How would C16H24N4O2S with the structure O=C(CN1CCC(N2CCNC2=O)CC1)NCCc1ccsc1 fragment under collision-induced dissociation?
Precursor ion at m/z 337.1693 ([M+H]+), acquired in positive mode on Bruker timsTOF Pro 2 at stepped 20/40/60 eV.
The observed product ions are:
| mass/charge | Intensity % |
| :-: | :-: |
| 85.039 | 6 |
| 96.081 | 33 |
| 98.097 | 5 |
| 111.027 | 13 |
| 125.071 | 10 |
| 139.087 | 79 |
| 140.053 | 6 |
| 153.103 | 6 |
| 182.129 | 25 |
| 251.121 | 7 |
| 337.170 | 100 |
